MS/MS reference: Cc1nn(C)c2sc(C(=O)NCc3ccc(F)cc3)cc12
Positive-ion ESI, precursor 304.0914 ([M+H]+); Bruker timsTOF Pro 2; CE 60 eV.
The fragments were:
M/Z = 138.026,137.017,136.022,124.022,119.061,112.023,110.007,109.046,109.011,92.050,89.039,83.029,70.996,68.050
I(rel) = 0.02,0.06,0.04,0.02,0.04,0.04,0.03,1.00,0.03,0.02,0.03,0.28,0.03,0.02
ion = -,C6H5N2S+,C7H6NS+,-,-,-,-,C7H6F+,-,-,-,-,-,-
Collision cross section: 176.9
